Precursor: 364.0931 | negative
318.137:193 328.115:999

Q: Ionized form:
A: [M+Cl]-
Q: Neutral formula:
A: C16H18F3NO3
Q: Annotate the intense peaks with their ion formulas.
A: 328.115 C16H17F3NO3-
Q: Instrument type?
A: Orbitrap ID-X
Q: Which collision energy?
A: NCE 20
